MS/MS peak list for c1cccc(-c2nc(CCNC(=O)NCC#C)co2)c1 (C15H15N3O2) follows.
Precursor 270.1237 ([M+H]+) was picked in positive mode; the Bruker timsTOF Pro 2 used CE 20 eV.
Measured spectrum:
160.0765(0.16) <C10H10NO+>|172.0760(0.16) <C11H10NO+>|189.1027(0.12) <C11H13N2O+>|215.0822(1.00) <C12H11N2O2+>
Collision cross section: 160.3
